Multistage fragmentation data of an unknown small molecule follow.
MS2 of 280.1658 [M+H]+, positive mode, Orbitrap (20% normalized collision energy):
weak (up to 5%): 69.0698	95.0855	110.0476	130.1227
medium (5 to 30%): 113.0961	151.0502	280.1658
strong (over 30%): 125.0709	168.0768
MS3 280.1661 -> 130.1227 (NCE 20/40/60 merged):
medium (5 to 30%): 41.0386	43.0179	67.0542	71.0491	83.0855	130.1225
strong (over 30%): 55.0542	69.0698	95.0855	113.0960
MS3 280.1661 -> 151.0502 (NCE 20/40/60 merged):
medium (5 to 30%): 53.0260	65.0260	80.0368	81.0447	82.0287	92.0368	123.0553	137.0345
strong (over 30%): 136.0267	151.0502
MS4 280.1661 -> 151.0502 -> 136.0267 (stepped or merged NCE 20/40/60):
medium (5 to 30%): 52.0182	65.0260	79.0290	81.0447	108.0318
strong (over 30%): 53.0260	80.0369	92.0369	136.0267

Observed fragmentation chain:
C14H22N3O3+ -(C7H6N2O2)-> C7H16NO+
C14H22N3O3+ -(C7H15NO)-> C7H7N2O2+ -(CH3)-> C6H4N2O2+
Proposed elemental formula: C14H21N3O3
Identify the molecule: 3-(4-ethyloxan-4-yl)-1-(2-methoxypyridin-3-yl)urea
Can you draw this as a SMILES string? CCC1(NC(=O)Nc2cccnc2OC)CCOCC1
